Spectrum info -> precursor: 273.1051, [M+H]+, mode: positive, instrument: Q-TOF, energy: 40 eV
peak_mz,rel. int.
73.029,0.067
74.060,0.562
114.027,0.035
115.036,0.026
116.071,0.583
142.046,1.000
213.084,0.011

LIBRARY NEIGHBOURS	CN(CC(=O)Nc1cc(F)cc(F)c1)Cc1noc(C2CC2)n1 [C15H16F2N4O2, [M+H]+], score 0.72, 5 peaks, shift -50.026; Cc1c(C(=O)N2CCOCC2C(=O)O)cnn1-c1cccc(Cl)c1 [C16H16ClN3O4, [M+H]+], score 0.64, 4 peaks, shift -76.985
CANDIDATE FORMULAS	C12H14F2N2O3 (+2.1 ppm), C8H13FN8S (+3.8 ppm), C10H11F3N6 (-7.0 ppm), C7H17FN4O4S (+8.7 ppm); 28 CHNOPSFCl formulas within 10 ppm
FORMULA	C12H14F2N2O3
FRAGMENTS	142.046 C7H6F2N+, 116.071 C5H10NO2+, 114.027 C6H4F2+, 74.060 C3H8NO+, 73.029 C3H5O2+
SMILES	c1c(F)cc(F)cc1NC(=O)CN(C)CCC(=O)O
